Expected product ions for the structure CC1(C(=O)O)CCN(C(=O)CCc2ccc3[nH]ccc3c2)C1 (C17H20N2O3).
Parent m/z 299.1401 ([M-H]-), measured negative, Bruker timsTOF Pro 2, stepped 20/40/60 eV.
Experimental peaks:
+ (below 5%): 170.061 129.058
++ (5-30%): 142.067 187.088
+++ (above 30% of base peak): 299.140 128.072 255.151
